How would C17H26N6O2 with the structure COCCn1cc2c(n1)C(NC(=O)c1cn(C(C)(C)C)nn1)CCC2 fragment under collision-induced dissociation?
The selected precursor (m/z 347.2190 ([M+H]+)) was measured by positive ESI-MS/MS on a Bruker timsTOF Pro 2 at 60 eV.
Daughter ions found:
big peaks: 94.066 121.076 147.092 179.118
mid-size peaks: 77.039 79.055 80.051 103.055 104.050 106.066 119.063 120.079 131.062 132.069 133.076 145.076
